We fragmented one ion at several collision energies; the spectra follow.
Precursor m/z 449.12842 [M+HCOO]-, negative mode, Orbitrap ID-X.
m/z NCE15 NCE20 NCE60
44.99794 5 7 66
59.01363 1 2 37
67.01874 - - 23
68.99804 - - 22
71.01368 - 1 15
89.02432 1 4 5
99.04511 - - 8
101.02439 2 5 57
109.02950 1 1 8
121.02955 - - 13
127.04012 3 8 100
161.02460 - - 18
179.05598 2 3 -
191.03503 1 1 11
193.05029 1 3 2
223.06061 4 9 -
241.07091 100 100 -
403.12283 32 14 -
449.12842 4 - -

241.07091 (C11H13O6-) dominates at low energy and 127.04012 (C6H7O3-) at high energy.
1. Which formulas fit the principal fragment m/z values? 403.12283 C17H23O11-; 241.07091 C11H13O6-; 191.03503 C10H7O4-; 161.02460 C9H5O3-; 127.04012 C6H7O3-; 121.02955 C7H5O2-; 101.02439 C4H5O3-; 71.01368 C3H3O2-
2. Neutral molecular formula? C17H24O11
3. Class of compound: Lipids and lipid-like molecules > Prenol lipids > Terpene glycosides
4. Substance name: Gardenoside
5. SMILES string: COC(=O)C1=COC(OC2OC(CO)C(O)C(O)C2O)C2C1C=CC2(O)CO
